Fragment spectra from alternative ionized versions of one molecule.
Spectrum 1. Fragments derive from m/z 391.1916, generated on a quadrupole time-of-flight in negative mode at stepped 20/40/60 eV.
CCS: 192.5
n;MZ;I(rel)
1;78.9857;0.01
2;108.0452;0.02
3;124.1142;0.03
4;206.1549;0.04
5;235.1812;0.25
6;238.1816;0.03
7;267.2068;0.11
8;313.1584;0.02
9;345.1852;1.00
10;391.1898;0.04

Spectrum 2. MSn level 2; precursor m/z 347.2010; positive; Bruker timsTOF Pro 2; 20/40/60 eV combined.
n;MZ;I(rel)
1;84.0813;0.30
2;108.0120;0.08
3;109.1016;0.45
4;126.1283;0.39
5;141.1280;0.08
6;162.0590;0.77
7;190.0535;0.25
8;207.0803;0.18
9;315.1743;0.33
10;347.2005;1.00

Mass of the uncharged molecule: 346.1934 from 391.1916 as [M+HCOO]-; 346.1937 from 347.2010 as [M+H]+.
formula: C16H30N2O4S
fragments: from the [M+HCOO]- precursor, 345.1852 C16H29N2O4S-; 267.2068 C15H27N2O2-; 238.1816 C14H24NO2-; 235.1812 C14H23N2O-; 206.1549 C13H20NO-
smiles: CCC1(CC)C(NC(=O)C2CCCN(S(C)(=O)=O)C2)CC1OC
